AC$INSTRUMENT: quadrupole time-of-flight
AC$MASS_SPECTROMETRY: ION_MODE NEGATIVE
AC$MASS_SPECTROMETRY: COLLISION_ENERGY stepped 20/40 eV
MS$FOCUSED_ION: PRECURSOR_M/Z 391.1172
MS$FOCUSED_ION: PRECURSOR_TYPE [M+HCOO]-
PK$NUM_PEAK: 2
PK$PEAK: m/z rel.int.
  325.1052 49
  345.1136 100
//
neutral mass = 346.1185
candidate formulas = C17H27ClOS2 (-0.5 ppm), C15H23FN2O2S2 (+1.4 ppm), C8H20F2N8OS2 (+5.9 ppm), C15H15F5N4 (-7.8 ppm); 87 CHNOPSFCl formulas within 10 ppm
formula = C15H23FN2O2S2
precursor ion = C16H24FN2O4S2-
rdbe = 5
smiles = CSCCC(O)C(=O)NCC1CC(F)CN1Cc1cccs1
